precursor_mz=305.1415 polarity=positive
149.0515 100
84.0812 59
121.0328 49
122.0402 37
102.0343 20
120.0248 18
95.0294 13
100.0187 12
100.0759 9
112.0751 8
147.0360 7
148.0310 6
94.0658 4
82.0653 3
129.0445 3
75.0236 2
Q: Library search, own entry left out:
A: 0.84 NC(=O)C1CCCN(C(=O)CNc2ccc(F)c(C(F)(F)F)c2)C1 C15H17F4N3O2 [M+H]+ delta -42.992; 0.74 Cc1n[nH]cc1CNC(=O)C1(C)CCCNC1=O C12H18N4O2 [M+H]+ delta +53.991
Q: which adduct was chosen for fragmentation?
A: [M+H]+
Q: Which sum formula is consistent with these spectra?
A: C15H17FN4O2
Q: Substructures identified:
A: amide, aniline nitrogen, nitrile, benzene ring, piperidine, aryl fluoride
Q: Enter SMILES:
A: N#Cc1cc(NCC(=O)N2CCCC(C(N)=O)C2)ccc1F
Q: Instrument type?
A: Bruker timsTOF Pro 2
Q: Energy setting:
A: 60 eV
Q: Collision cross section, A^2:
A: 171.6
